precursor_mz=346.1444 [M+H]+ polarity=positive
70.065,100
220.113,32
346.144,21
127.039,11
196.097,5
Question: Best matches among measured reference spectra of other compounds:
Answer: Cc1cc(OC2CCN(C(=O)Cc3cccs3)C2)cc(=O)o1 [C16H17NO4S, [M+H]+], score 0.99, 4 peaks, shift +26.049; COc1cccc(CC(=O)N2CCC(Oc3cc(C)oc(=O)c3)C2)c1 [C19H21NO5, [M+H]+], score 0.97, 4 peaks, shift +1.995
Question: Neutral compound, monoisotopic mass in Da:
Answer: 345.1376
Question: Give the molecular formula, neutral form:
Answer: C19H20FNO4
Question: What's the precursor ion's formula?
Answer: C19H21FNO4+
Question: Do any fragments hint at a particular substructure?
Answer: 70.065 = pyrrolinium (proline/pyrrolidine immonium)
Question: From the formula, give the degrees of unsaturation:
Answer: 10
Question: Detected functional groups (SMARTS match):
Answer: amide; benzene ring; pyrrolidine; aryl fluoride
Question: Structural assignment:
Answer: Cc1cc(OC2CCN(C(=O)CCc3ccccc3F)C2)cc(=O)o1
Question: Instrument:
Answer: Orbitrap ID-X
Question: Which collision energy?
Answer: NCE 20%
